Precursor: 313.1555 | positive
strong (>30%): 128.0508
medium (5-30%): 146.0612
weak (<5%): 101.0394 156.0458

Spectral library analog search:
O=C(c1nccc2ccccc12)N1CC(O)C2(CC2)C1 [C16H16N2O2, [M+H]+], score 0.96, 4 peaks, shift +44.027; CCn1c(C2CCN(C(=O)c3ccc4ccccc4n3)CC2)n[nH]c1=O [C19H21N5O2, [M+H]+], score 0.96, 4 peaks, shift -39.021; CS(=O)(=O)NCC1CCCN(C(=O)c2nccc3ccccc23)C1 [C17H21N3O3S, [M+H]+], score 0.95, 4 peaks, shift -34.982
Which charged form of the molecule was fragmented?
[M+H]+
Proposed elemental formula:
C18H20N2O3
Looking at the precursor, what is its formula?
C18H21N2O3+
Formula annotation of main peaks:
146.0612 C9H8NO+; 128.0508 C9H6N+
Annotation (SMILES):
c1ccc2ccnc(C(=O)N3CCCC(CCC(=O)O)C3)c2c1
Instrument:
Bruker timsTOF Pro 2
Collision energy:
40 eV
Collision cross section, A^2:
168.8
